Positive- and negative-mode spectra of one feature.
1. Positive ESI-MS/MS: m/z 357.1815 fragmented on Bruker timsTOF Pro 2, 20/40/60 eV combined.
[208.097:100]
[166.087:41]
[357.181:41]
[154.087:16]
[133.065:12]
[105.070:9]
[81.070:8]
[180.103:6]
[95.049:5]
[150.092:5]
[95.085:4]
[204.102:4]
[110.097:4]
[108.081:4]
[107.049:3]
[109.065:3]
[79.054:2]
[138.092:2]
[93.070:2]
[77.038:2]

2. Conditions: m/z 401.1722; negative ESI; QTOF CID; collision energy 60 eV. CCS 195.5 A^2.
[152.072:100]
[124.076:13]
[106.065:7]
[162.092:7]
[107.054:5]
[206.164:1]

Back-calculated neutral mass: 356.1742 from 357.1815 as [M+H]+, 356.1740 from 401.1722 as [M+HCOO]-.
- Predicted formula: C20H24N2O4
- Major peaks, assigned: from the [M+HCOO]- precursor, 162.092 C10H12NO-; 152.072 C8H10NO2-; 124.076 C7H10NO-; 106.065 C7H8N-
- Proposed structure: O=C(CCN1C(=O)C2CCCCC2C1=O)NC1COc2ccccc2C1
